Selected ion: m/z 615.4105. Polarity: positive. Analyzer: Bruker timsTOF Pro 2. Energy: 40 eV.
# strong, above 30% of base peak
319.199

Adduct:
[2M+Na]+
Neutral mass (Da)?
296.2100
What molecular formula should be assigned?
C16H28N2O3
Annotated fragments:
319.199 C16H28N2NaO3+
